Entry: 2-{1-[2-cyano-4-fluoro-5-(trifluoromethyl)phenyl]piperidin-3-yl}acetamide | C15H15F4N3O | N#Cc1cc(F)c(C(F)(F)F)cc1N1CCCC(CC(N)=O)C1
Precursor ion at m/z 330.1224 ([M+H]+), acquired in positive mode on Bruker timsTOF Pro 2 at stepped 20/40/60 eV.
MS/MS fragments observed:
m/e | Relative intensity | ion
313.097 | 100 | C15H13F4N2O+
330.123 | 15 | C15H16F4N3O+
217.039 | 13 | 
268.071 | 13 | C12H9F3N3O+
295.086 | 11 | C15H11F4N2+
284.094 | 11 | C14H12F4N2+
269.073 | 10 | 
283.086 | 7 | C14H11F4N2+
231.055 | 7 | 
215.024 | 6 | 
253.051 | 6 | C13H7F4N+
